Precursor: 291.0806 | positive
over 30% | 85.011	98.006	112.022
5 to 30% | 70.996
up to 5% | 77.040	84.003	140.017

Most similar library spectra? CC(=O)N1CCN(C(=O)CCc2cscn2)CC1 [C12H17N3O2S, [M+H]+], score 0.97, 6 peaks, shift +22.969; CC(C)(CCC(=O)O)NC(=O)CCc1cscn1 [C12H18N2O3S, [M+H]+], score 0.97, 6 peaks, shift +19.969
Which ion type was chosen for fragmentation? [M+H]+
What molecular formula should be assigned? C14H14N2O3S
MS2 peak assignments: 140.017 C6H6NOS+, 112.022 C5H6NS+, 98.006 C4H4NS+
2D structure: Cc1cc(NC(=O)CCc2cscn2)ccc1C(=O)O
Compound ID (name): 2-methyl-4-[3-(1,3-thiazol-4-yl)propanamido]benzoic acid
Instrument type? Bruker timsTOF Pro 2
Energy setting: 60 eV
Collision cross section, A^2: 172.3
